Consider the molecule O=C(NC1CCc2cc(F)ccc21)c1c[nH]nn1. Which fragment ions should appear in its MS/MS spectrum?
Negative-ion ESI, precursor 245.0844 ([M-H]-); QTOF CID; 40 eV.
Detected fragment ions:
major [30-100%]: 68.0261; 133.0468 | moderate [5-30%]: 95.0310; 148.0561; 218.0720 | minor [0-5%]: 147.0614; 160.0640; 161.0540
